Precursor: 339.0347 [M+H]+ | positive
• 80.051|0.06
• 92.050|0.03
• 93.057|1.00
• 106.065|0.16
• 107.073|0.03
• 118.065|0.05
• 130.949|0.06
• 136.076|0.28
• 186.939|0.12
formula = C14H15BrN2O3
rdbe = 8
name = 5-bromo-N-[1-hydroxy-3-(pyridin-4-yl)propan-2-yl]-3-methylfuran-2-carboxamide
smiles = Cc1cc(Br)oc1C(=O)NC(CO)Cc1ccncc1
instrument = Bruker timsTOF Pro 2
collision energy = 60 eV
